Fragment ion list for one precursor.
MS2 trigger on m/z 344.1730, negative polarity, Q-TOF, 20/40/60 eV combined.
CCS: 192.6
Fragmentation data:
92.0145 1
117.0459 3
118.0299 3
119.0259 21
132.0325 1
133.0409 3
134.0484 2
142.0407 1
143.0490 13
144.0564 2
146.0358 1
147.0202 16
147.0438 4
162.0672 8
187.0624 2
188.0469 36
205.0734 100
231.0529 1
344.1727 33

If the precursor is [M-H]-, then M = 344.1730 + 1.0073 = 345.1803 Da.
37 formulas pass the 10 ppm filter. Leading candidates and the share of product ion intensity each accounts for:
C17H23N5O3 +0.5 ppm, 100%
C12H24ClN9O +3.0 ppm, 91%
C15H22F3N5O +7.6 ppm, 98%
C12H21F2N9O -10.0 ppm, 98%
Fragment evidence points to C17H23N5O3; deviation +0.5 ppm, 9 rings plus double bonds.
Top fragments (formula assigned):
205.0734 C9H9N4O2-, loss of C8H13NO
188.0469 C9H6N3O2-, loss of C8H16N2O
162.0672 C8H8N3O-, loss of C9H14N2O2
133.0409 C7H5N2O-, loss of C10H17N3O2
119.0259 C6H3N2O-, loss of C11H19N3O2
118.0299 C7H4NO-, loss of C10H18N4O2
Substructure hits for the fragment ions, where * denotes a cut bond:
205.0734 *NC(=O)Cn1nc(C)c(C)c(C#N)c1=O
188.0469 *C(=O)Cn1nc(C)c(C)c(C#N)c1=O
162.0672 *Cn1nc(C)c(C)c(C#N)c1=O
133.0409 *Cn1nc(C)c(C)c(*)c1=O
Assigned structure Cc1nn(CC(=O)NC(=O)NC2CCCCC2C)c(=O)c(C#N)c1C; molecular formula C17H23N5O3.
